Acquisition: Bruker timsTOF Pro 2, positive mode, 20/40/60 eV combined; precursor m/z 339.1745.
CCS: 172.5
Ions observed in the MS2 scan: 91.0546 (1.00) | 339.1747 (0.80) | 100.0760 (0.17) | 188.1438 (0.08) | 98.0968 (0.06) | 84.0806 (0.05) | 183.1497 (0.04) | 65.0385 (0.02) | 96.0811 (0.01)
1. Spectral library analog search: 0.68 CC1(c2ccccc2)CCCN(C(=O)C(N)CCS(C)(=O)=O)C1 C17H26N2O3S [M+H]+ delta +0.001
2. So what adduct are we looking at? [M+H]+
3. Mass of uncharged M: 338.1664
4. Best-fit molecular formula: C17H26N2O3S
5. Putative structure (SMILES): O=S(=O)(Cc1ccccc1)N1CCCCC1CN1CCOCC1
